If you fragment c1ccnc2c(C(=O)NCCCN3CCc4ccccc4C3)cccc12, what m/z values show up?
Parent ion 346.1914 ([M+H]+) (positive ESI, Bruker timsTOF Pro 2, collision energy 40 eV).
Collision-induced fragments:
156.045 = 100 "C10H6NO+"
213.103 = 43 "C13H13N2O+"
185.071 = 24 "C11H9N2O+"
155.061 = 17 "C10H7N2+"
174.128 = 3 "C12H16N+"
128.050 = 3 "C9H6N+"
146.097 = 2 "C10H12N+"
CCS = 184.5
